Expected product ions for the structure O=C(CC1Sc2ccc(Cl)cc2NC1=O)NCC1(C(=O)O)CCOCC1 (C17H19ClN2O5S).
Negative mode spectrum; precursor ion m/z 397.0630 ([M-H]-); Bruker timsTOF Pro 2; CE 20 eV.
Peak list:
m=96.009 i=0.08 C4H2NO2-
m=157.984 i=1.00 C6H5ClNS-
m=158.082 i=0.02 C7H12NO3-
m=236.989 i=0.09 C10H6ClN2OS-
m=238.072 i=0.37 C11H12NO5-
m=255.000 i=0.05 C10H8ClN2O2S-
m=379.051 i=0.09 C17H16ClN2O4S-
m=397.062 i=0.55 C17H18ClN2O5S-
